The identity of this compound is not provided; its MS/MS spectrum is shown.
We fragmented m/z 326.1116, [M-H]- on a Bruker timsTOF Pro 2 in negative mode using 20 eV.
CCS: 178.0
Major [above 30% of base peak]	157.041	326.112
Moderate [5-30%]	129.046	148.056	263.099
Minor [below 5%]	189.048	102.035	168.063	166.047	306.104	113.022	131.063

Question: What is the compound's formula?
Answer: C18H15F2N3O
Question: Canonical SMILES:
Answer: N#Cc1cccc(CNC(=O)N2CCc3c(F)ccc(F)c3C2)c1
Question: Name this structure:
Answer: N-[(3-cyanophenyl)methyl]-5,8-difluoro-1,2,3,4-tetrahydroisoquinoline-2-carboxamide
